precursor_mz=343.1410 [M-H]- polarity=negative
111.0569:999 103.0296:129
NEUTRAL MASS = 344.1485
CANDIDATE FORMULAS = C17H20N4O4 (-0.5 ppm), C18H21FN4S (+3.4 ppm), C8H19F3N10S (+4.6 ppm), C10H25FN6O2S2 (+5.3 ppm); 61 CHNOPSFCl formulas within 10 ppm
FORMULA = C17H20N4O4
PRECURSOR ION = C17H19N4O4-
SMILES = CC(C)c1nc(C2(NC(=O)c3cccc(C(=O)O)n3)CCCC2)no1
INSTRUMENT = Bruker timsTOF Pro 2
COLLISION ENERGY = 60 eV
CCS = 194.9
